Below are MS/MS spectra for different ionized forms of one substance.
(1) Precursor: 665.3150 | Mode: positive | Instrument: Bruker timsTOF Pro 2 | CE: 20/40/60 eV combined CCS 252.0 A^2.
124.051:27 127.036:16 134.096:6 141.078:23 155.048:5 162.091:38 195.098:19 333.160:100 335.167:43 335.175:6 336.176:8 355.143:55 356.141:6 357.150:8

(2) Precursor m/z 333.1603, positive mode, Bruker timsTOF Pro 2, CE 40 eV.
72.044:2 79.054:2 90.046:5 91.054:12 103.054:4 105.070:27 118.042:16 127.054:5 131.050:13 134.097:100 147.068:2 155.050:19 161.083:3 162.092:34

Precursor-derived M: 332.1539 from 665.3150 as [2M+H]+; 332.1530 from 333.1603 as [M+H]+.
Q: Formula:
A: C21H20N2O2
Q: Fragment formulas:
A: from the [M+H]+ precursor, 162.092 C10H12NO+; 155.050 C11H7O+; 134.097 C9H12N+; 131.050 C9H7O+; 118.042 C8H6O+
Q: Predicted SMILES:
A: CN(C)C(=O)c1ccc(CNC(=O)c2cccc3ccccc23)cc1
